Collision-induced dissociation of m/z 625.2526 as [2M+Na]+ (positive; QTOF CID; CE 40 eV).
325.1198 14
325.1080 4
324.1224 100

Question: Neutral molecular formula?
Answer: C17H19NO4
